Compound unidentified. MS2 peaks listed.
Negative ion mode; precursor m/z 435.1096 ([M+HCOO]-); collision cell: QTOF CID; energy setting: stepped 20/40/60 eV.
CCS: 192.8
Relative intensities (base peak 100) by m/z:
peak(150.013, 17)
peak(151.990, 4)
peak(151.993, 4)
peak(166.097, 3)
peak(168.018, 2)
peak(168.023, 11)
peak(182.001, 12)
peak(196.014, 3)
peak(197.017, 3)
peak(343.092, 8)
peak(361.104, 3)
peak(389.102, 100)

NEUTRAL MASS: 390.1095
PRECURSOR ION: C19H20ClN4O6-
FRAGMENTS: 389.102 C18H18ClN4O4-, 182.001 C8H5ClNO2-, 168.023 C8H7ClNO-, 151.990 C7H3ClNO-, 150.013 C8H5ClN-
NEUTRAL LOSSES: CH2O2 (formic acid from the adduct) to 389.102
FORMULA: C18H19ClN4O4
RDBE: 11
GROUPS: amide; lactam; benzene ring; aryl chloride
SMILES: Cn1cccc1C(=O)NCCNC(=O)CN1C(=O)COc2ccc(Cl)cc21
